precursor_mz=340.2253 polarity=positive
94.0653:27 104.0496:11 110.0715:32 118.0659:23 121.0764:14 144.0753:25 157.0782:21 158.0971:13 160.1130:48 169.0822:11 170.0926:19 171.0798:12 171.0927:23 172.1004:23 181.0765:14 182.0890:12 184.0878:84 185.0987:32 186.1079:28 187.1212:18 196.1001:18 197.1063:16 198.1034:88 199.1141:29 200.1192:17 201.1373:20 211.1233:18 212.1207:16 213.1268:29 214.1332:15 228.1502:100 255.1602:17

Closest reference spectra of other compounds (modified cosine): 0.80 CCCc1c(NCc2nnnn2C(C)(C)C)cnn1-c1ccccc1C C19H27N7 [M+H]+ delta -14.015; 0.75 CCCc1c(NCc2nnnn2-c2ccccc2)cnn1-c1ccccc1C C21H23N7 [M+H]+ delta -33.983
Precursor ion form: [M+H]+
Elemental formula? C18H25N7
Top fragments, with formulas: 228.1502 C14H18N3+; 198.1034 C12H12N3+; 184.0878 C11H10N3+
Q: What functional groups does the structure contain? benzene ring; pyrazole
Structure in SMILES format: CCCc1c(NCc2nnnn2C(C)C)cnn1-c1ccccc1C
Instrument: Bruker timsTOF Pro 2
Collision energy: 40 eV
Collision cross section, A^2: 185.7
